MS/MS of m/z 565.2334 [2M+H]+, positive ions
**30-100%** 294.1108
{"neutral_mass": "282.1135", "formula": "C14H19ClN2O2", "precursor_ion": "C28H39Cl2N4O4+", "instrument": "Bruker timsTOF Pro 2", "collision_energy": "20/40/60 eV combined", "ccs": "238.8"}
